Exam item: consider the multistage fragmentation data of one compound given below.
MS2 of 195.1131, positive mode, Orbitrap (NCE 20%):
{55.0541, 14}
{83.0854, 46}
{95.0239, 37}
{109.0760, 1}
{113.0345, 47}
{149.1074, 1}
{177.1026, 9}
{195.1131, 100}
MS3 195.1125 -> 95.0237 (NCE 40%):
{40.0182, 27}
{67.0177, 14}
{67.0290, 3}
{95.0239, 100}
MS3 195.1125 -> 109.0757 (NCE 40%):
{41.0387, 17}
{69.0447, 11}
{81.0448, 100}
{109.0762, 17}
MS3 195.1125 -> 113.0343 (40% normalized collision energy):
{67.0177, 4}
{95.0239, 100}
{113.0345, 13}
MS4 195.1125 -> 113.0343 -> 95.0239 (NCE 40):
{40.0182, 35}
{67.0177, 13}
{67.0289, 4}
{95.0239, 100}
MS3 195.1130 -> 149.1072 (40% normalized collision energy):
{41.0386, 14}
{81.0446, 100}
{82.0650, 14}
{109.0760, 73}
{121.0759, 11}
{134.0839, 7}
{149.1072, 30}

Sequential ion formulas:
C10H15N2O2+ -(C6H12O)-> C4H3N2O+
C10H15N2O2+ -(C4H6O2)-> C6H9N2+
C10H15N2O2+ -(C6H10)-> C4H5N2O2+ -(H2O)-> C4H3N2O+
C10H15N2O2+ -(CH2O2)-> C9H13N2+
Adduct	[M+H]+
Formula	C10H14N2O2
Smiles	O=C(O)c1ccn(C2CCCCC2)n1
